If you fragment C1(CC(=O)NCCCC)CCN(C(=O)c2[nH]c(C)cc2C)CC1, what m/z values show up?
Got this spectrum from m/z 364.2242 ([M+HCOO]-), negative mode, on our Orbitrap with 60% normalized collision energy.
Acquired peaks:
Major (>30%) at m/z 44.9977.
Moderate (5-30%) at m/z 137.0713 197.1649.
Minor (<5%) at m/z 41.9980 94.0656.
